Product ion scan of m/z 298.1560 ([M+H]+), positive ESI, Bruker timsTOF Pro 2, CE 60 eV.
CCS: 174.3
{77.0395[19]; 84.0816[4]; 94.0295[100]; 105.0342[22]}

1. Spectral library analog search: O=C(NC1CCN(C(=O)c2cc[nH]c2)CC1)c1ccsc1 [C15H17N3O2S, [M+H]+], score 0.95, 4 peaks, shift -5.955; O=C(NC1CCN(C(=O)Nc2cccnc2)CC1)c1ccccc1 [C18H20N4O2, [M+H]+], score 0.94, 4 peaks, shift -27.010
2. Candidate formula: C17H19N3O2
3. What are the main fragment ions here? 105.0342 C7H5O+; 94.0295 C5H4NO+; 84.0816 C5H10N+; 77.0395 C6H5+
4. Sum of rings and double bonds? 10
5. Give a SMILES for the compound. c1cc(C(=O)N2CCC(NC(=O)c3ccccc3)CC2)c[nH]1
